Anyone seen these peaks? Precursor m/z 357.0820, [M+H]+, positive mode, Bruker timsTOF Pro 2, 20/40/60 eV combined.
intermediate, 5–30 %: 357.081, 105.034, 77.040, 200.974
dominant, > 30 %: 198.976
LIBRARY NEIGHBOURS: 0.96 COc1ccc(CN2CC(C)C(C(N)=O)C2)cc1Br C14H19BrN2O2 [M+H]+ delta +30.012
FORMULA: C15H21BrN2O3
PRECURSOR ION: C15H22BrN2O3+
FRAGMENTS: 198.976 C8H8BrO+, 105.034 C7H5O+, 77.040 C6H5+
DIAGNOSTIC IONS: 77.040 = phenyl
GROUPS: amide; alcohol; methoxy; tertiary amine; benzene ring; piperidine; aryl bromide
SMILES: COc1ccc(CN2CCCC(O)(CC(N)=O)C2)cc1Br
